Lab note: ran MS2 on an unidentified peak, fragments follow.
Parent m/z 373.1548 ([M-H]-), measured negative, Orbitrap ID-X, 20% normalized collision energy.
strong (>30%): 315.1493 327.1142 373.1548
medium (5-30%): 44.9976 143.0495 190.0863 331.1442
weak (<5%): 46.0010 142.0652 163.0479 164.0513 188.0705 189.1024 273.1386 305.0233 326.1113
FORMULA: C23H22N2O3
SMILES: CC(=O)N1CCCc2ccc(NC(=O)COc3ccc4ccccc4c3)cc21
